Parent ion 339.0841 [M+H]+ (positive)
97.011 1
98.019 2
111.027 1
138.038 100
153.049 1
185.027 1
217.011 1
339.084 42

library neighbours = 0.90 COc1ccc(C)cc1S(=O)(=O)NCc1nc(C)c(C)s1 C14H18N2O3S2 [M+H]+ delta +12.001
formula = C15H18N2O3S2
rdbe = 8
groups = methoxy; sulfonamide; benzene ring; thiazole
smiles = COc1ccc(C)cc1S(=O)(=O)NCc1nc(C2CC2)cs1
instrument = Bruker timsTOF Pro 2
collision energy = 20 eV
ccs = 177.7
